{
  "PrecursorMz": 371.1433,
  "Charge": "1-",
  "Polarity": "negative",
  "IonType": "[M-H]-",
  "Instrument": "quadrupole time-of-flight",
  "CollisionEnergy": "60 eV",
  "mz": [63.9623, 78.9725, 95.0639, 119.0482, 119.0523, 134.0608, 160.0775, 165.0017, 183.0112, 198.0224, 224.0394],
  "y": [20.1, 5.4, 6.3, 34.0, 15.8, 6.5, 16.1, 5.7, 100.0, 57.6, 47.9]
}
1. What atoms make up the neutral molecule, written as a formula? C20H24N2O3S
2. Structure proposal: CC1CC(NS(=O)(=O)c2ccc3c(c2)CCO3)CN1Cc1ccccc1
3. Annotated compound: N-(1-benzyl-5-methylpyrrolidin-3-yl)-2,3-dihydro-1-benzofuran-5-sulfonamide
